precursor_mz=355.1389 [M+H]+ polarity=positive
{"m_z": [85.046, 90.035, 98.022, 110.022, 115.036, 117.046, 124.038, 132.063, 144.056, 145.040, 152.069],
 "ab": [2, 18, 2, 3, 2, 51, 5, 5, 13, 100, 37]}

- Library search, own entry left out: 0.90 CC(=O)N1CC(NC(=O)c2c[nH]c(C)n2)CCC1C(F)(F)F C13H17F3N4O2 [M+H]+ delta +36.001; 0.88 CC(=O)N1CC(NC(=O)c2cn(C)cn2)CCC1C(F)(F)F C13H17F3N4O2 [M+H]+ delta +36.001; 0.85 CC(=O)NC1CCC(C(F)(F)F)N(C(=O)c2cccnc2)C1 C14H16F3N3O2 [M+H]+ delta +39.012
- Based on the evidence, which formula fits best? C16H17F3N4O2
- Product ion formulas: 152.069 C6H9F3N+, 132.063 C6H8F2N+, 124.038 C4H5F3N+
- Loss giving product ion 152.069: C10H9N3O2
- 2D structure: CC(=O)N1CC(NC(=O)c2cn3ccccc3n2)CCC1C(F)(F)F
- Which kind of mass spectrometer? Bruker timsTOF Pro 2
- Collision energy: 60 eV
- CCS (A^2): 173.4
